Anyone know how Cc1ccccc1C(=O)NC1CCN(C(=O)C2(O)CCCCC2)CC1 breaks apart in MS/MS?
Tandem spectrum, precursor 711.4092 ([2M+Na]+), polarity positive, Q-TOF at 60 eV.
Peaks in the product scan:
(367.1989,100) <C20H28N2NaO3+>
(241.1315,68) <C13H18N2NaO+>
(269.1261,13) <C14H18N2NaO2+>
(269.1311,4)
